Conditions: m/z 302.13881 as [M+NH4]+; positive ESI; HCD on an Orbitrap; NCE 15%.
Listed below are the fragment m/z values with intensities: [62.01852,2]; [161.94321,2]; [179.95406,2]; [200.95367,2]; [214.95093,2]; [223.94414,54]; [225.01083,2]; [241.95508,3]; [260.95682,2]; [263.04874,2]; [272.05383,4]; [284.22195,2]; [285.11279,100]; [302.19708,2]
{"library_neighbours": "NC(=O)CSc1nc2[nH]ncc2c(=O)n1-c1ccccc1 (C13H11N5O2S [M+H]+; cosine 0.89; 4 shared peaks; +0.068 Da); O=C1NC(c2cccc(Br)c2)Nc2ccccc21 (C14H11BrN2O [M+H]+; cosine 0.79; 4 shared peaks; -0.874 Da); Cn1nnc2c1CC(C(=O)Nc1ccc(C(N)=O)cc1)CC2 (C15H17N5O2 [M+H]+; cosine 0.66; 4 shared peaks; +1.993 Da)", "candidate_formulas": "C8H18FN4O4P (+0.1 ppm), C17H16O4 (+0.4 ppm), C9H20N2O6S (+2.7 ppm); 16 CHNOPSFCl formulas within 5 ppm", "formula": "C17H16O4"}
